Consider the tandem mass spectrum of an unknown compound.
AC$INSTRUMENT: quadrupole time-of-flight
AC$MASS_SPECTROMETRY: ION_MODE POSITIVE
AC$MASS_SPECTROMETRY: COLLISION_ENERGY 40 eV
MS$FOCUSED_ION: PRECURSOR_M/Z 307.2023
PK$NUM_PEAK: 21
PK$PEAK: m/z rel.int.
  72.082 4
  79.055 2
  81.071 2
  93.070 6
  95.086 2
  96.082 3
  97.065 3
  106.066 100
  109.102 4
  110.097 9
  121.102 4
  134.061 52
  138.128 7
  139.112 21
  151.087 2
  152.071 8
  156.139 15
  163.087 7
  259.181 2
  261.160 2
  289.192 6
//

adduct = [M+H]+
formula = C17H26N2O3
smiles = CC(C)(CNC(=O)CCc1ccncc1)C1(O)CCCOC1
name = N-[2-(3-hydroxyoxan-3-yl)-2-methylpropyl]-3-(pyridin-4-yl)propanamide
